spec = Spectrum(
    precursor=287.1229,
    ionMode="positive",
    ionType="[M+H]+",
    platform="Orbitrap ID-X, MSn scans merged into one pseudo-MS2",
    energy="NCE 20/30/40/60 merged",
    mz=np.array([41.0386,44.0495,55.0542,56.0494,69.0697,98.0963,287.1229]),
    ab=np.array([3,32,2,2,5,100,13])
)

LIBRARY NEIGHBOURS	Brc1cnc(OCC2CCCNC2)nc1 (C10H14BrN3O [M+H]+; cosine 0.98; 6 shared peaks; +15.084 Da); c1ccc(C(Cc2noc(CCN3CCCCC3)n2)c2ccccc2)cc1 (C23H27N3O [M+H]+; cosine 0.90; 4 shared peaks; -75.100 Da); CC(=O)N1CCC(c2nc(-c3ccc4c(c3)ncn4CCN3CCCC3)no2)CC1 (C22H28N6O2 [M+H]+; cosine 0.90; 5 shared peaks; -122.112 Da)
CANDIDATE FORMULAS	C15H23ClOS (-0.7 ppm), C13H19FN2O2S (+1.7 ppm), C18H16F2O (-4.5 ppm); 17 CHNOPSFCl formulas within 5 ppm
FORMULA	C13H19FN2O2S
SMILES	S(=O)(=O)(c1cccc(F)c1)N(C)C1CCCNCC1
